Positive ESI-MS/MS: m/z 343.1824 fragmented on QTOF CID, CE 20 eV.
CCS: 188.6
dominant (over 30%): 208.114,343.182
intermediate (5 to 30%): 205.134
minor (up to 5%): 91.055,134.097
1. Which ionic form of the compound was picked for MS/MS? [M+H]+
2. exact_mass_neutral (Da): 342.1744
3. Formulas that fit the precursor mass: C20H23FN2O2 (+2.2 ppm), C16H29ClF2O3 (-6.4 ppm), C18H31O2PS (-9.1 ppm), C18H22F4N2 (+9.4 ppm), C19H31ClOS (-9.6 ppm); 46 CHNOPSFCl formulas within 10 ppm
4. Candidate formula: C20H23FN2O2
5. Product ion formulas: 208.114 C12H15FNO+
6. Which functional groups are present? amide, tertiary amine, benzene ring, morpholine, aryl fluoride
7. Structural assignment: C(=O)(NCc1ccccc1)C(C)N1CCOC(c2cccc(F)c2)C1
